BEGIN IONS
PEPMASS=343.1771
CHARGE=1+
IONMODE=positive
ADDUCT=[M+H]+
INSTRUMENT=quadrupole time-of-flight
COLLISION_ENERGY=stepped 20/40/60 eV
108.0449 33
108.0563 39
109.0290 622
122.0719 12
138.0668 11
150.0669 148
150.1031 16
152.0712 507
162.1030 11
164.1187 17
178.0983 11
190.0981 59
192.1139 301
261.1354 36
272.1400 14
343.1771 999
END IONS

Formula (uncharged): C18H22N4O3
Which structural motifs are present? amide; aniline nitrogen; morpholine; pyrrolidine; furan; pyrimidine
Which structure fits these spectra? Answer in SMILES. Cc1ccoc1C(=O)N1CCOC(c2ccnc(N3CCCC3)n2)C1
